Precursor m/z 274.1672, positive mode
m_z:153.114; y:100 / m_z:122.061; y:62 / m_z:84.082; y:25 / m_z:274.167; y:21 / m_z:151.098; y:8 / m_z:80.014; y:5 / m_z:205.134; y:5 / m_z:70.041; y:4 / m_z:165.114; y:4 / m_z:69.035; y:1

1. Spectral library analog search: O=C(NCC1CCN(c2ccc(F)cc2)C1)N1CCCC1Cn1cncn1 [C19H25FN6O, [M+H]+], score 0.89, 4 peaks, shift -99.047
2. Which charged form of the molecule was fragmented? [M+H]+
3. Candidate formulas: C11H20FN5O2 (-0.7 ppm), C14H19N5O (+3.5 ppm), C8H21F2N5O3 (-4.8 ppm), C11H23N5OS (-8.8 ppm); 10 CHNOPSFCl formulas within 10 ppm
4. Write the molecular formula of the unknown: C14H19N5O
5. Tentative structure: c1nc(C2CCCCN2Cc2cnoc2C2CC2)n[nH]1
6. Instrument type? Bruker timsTOF Pro 2
7. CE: 20 eV
